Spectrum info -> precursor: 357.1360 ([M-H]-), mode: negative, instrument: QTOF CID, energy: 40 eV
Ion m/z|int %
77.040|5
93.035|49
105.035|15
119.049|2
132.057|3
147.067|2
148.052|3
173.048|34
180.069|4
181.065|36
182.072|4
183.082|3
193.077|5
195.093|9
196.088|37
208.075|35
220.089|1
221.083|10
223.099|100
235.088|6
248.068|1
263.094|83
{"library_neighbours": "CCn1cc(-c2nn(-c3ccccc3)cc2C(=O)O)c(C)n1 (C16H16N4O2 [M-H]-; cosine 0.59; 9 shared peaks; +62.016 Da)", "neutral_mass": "358.1430", "candidate_formulas": "C21H18N4O2 (+0.8 ppm), C11H16F2N10O2 (+2.0 ppm), C16H26F4S2 (+5.8 ppm), C14H23N4O5P (+7.5 ppm), C13H19FN6O5 (+8.9 ppm); 79 CHNOPSFCl formulas within 10 ppm", "formula": "C21H18N4O2", "fragments": "263.094 C15H11N4O-; 223.099 C13H11N4-; 208.075 C14H10NO-; 181.065 C13H9O-; 93.035 C6H5O-", "smiles": "c1cccc(C(Oc2ccccc2)C(=O)Nc2cnc3[nH]nc(C)c3c2)c1"}
